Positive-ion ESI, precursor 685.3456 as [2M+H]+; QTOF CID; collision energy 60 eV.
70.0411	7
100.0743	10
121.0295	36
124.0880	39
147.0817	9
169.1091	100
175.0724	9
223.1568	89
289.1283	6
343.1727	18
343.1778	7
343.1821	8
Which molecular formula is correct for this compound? C18H22N4O3. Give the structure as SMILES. O=C(c1ccccc1OCC1CC1)N1CCC(O)(Cn2ccnn2)C1. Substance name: 1-[2-(cyclopropylmethoxy)benzoyl]-3-[(1H-1,2,3-triazol-1-yl)methyl]pyrrolidin-3-ol.
